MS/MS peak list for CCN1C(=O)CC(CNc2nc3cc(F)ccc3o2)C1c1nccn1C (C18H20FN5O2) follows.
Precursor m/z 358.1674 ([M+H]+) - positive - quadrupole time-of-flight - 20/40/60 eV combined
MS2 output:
83.061 31
96.045 15
121.077 26
124.076 54
133.077 11
149.071 24
165.046 42
194.130 14
206.129 9
313.111 8
358.168 100
